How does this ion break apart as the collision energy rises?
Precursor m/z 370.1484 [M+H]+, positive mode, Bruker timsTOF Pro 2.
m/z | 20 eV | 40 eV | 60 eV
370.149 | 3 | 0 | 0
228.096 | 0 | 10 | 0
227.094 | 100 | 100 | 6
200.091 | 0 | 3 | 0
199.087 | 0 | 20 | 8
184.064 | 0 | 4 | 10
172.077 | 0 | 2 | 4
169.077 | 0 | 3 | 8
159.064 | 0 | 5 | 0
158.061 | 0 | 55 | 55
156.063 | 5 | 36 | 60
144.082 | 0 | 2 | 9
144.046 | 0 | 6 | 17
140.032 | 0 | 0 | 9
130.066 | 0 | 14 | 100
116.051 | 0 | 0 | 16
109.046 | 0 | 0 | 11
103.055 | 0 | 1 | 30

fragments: 227.094 C12H11N4O+, 156.063 C8H8F2N+
formula: C19H17F2N5O
smiles: c1(C)ccc2c(c1)c(=O)n(C)c1nnc(CN(C)c3c(F)cccc3F)n21
